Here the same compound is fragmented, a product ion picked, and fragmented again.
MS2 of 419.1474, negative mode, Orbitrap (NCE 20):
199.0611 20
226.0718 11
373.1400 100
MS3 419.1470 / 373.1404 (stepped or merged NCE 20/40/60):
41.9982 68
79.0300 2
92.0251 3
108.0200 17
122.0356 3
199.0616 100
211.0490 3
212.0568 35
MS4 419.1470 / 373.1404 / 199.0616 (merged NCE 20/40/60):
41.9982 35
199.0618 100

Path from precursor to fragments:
C21H19N6O4-, minus CH2O2 gives C20H17N6O2-
Question: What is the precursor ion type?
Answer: [M+HCOO]-
Question: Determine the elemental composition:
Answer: C20H18N6O2
Question: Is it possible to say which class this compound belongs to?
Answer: Benzene and substituted derivatives / Anilides
Question: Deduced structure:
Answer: o1nc(-c2cn(CC(=O)Nc3cc(C)ccc3C)cn2)nc1-c1ccncc1
